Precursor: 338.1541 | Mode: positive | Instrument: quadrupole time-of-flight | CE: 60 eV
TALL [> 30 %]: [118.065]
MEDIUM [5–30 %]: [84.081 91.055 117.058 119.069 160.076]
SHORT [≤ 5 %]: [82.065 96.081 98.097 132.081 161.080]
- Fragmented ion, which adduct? [M+H]+
- Candidate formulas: C16H23N3O3S (+2.4 ppm), C13H22ClF2N5O (-3.8 ppm), C9H17F6N7 (+5.5 ppm), C13H24F5NOS (-9.1 ppm); 47 CHNOPSFCl formulas within 10 ppm
- Which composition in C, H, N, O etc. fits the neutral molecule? C16H23N3O3S
- Interpreted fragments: 160.076 C10H10NO+; 118.065 C8H8N+; 117.058 C8H7N+
- Elucidated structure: CC(=O)N1CCc2ccc(S(=O)(=O)N3CCCCC3CN)cc21
- Which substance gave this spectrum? 1-(6-{[2-(aminomethyl)piperidin-1-yl]sulfonyl}-2,3-dihydro-1H-indol-1-yl)ethan-1-one
